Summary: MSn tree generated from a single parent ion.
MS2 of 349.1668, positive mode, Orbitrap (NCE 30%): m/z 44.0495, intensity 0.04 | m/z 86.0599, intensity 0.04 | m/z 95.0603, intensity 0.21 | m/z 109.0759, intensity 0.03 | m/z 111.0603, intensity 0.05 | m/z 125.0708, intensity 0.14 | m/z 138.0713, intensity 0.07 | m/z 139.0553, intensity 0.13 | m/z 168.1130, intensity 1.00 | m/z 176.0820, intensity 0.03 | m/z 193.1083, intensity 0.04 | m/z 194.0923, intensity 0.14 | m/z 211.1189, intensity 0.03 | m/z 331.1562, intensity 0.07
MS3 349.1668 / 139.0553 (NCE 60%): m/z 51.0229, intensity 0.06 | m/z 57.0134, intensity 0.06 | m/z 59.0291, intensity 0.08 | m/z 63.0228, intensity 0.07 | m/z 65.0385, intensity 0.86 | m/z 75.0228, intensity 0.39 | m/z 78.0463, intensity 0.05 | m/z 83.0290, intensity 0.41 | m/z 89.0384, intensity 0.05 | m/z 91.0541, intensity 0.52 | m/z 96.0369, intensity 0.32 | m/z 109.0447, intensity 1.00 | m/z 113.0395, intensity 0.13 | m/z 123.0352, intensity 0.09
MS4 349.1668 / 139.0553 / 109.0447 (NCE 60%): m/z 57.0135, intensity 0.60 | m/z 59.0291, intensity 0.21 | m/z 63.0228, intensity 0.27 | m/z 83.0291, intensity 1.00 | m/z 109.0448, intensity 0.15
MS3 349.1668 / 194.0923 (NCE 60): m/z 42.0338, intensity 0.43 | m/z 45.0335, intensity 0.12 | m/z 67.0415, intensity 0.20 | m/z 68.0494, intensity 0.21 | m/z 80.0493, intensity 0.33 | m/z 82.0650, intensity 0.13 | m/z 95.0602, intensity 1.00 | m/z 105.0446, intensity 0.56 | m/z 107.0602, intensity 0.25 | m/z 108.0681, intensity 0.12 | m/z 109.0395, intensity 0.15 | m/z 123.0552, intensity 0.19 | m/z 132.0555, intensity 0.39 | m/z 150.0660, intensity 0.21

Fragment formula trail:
C17H22FN4O3+, minus C9H14N4O2 gives C8H8FO+, minus CH2O gives C7H6F+
C17H22FN4O3+, minus C8H10FNO gives C9H12N3O2+
ADDUCT: [M+H]+
FORMULA: C17H21FN4O3
SMILES: Cn1cc(C2CN(C(=O)NCc3ccc(CO)c(F)c3)CCO2)cn1
